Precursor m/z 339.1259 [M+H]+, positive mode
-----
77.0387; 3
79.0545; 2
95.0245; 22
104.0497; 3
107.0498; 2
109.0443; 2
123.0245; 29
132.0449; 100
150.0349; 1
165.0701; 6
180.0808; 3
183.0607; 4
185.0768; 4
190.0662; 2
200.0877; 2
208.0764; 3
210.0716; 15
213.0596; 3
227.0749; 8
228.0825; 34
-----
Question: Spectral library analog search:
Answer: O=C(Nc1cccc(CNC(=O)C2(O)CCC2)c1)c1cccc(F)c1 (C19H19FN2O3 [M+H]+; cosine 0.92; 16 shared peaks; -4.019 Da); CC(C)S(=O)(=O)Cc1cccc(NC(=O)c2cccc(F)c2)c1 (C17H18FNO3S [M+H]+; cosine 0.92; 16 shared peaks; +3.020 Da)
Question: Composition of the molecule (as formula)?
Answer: C18H15FN4O2
Question: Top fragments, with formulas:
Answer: 228.0825 C14H11FNO+; 210.0716 C14H9FN+; 132.0449 C8H6NO+; 123.0245 C7H4FO+; 104.0497 C7H6N+; 95.0245 C4H3N2O+
Question: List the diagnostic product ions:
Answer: 77.0387 = phenyl
Question: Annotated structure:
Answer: O=C(NCc1cccc(NC(=O)c2cccc(F)c2)c1)c1cn[nH]c1
Question: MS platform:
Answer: Bruker timsTOF Pro 2
Question: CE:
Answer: 40 eV
Question: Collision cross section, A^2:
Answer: 181.8
